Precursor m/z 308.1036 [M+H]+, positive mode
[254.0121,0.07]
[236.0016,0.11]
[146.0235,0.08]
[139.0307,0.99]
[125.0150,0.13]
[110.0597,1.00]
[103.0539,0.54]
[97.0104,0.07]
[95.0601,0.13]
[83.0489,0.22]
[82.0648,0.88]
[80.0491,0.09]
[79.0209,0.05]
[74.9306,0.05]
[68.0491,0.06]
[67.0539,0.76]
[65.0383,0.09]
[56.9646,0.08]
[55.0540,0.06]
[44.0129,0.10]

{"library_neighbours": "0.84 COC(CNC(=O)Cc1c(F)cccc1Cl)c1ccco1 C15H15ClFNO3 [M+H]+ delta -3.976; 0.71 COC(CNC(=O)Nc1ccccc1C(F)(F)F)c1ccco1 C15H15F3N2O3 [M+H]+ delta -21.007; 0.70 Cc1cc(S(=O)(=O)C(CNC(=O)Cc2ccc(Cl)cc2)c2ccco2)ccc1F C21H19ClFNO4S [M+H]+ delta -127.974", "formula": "C16H18ClNO3", "fragments": "139.0307 C8H8Cl+, 110.0597 C6H8NO+, 82.0648 C5H8N+", "rdbe": "8", "smiles": "COC(CNC(=O)CCc1cccc(Cl)c1)c1ccco1", "instrument": "Orbitrap ID-X", "collision_energy": "60% (normalized)"}
